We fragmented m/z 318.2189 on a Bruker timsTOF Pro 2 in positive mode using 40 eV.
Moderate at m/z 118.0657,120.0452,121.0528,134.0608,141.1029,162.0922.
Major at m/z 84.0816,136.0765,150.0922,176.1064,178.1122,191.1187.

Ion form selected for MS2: [M+H]+
Top-ranked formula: C18H27N3O2
SMILES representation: CC1CCN(c2ccccc2OC)CCN1CC(=O)NC1CC1
Which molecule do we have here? N-cyclopropyl-2-[4-(2-methoxyphenyl)-7-methyl-1,4-diazepan-1-yl]acetamide
